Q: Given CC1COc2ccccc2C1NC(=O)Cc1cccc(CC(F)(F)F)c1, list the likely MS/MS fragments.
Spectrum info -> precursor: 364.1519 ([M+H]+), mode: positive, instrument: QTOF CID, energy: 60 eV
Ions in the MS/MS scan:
INTENSE, >30%: 91.0548
MODERATE, 5-30%: 173.0581 [C9H8F3+] 147.0810 [C10H11O+] 119.0864
FAINT, <5%: 107.0497 132.0578 77.0384 [C6H5+]
